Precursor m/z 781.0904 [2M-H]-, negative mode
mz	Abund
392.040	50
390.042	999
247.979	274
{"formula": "C15H18ClNO7S", "precursor_ion": "C30H35Cl2N2O14S2-", "smiles": "O=C(O)C1(CNS(=O)(=O)c2cc3c(cc2Cl)OCCO3)CCOCC1", "name": "4-[(7-chloro-2,3-dihydro-1,4-benzodioxine-6-sulfonamido)methyl]oxane-4-carboxylic acid", "instrument": "Bruker timsTOF Pro 2", "collision_energy": "40 eV", "ccs": "247.6"}
